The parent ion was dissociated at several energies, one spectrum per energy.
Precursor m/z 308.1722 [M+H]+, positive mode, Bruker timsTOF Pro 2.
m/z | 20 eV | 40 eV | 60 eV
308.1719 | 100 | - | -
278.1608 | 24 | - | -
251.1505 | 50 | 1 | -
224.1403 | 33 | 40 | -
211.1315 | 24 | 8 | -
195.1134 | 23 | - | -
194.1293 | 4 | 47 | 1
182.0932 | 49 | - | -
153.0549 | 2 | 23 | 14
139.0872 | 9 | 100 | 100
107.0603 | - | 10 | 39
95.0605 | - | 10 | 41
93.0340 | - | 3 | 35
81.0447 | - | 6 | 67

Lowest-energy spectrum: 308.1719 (C14H22N5O3+) on top. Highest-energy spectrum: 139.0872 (C7H11N2O+) on top.
Assign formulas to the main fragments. 278.1608 C13H20N5O2+; 224.1403 C11H18N3O2+; 195.1134 C10H15N2O2+; 194.1293 C10H16N3O+; 182.0932 C8H12N3O2+; 139.0872 C7H11N2O+; 107.0603 C6H7N2+; 95.0605 C5H7N2+. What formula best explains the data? C14H21N5O3. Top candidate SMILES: COCCn1cc(C2OCCC2NCc2nonc2C)cn1.
